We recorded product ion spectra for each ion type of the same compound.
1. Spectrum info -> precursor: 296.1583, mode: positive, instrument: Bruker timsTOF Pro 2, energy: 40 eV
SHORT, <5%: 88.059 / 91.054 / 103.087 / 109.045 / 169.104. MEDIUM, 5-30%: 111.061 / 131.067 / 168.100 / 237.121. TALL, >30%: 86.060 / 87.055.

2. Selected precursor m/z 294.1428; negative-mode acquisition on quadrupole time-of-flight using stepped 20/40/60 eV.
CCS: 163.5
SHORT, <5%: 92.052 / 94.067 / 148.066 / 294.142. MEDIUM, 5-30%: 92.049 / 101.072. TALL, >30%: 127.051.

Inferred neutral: 295.1510 from 296.1583 as [M+H]+; 295.1501 from 294.1428 as [M-H]-
FORMULA	C12H20F3N3O2
FRAGMENTS	from the [M+H]+ precursor, 237.121 C10H16F3N2O+, 168.100 C7H13F3N+, 131.067 C7H9F2+, 87.055 C3H7N2O+, 86.060 C4H8NO+
SMILES	CC(=O)NCCNC(=O)NC(C1CCCC1)C(F)(F)F
